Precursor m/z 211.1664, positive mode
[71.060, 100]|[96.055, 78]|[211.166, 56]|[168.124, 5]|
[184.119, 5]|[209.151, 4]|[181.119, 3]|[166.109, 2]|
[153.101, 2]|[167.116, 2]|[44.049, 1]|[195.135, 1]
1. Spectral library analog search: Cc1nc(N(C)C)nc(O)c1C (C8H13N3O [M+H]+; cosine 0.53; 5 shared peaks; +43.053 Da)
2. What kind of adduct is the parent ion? [M+H]+
3. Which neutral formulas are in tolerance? C9H18N6 (-0.8 ppm), C11H21F3 (-2.0 ppm)
4. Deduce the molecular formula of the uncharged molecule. C9H18N6
5. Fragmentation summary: 168.124 C7H14N5+
6. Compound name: altretamine
7. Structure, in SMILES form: CN(C)c1nc(N(C)C)nc(N(C)C)n1
8. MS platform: Orbitrap ID-X
9. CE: NCE 45%
